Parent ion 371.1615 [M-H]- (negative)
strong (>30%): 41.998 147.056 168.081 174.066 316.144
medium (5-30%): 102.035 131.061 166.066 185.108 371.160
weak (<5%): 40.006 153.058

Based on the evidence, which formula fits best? C21H20N6O
Determine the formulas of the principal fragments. 185.108 C12H13N2-; 168.081 C12H10N-; 166.066 C12H8N-; 102.035 C7H4N-; 41.998 CNO-
Structure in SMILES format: O=C(NC1CCCc2c1[nH]c1ccccc21)C(c1ccccc1)n1cnnn1
Which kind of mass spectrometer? Orbitrap ID-X, MSn scans merged into one pseudo-MS2
Energy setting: merged NCE 15/20/40/60
